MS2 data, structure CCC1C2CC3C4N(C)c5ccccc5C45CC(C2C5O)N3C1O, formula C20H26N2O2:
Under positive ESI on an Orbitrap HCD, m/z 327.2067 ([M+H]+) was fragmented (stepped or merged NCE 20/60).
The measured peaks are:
strong (>30%): 327.207
medium (5-30%): 110.096 144.081 158.096 170.097 182.097 194.097 210.128
weak (<5%): 80.049 108.081 138.091 146.096 157.089 184.112 220.113 239.155
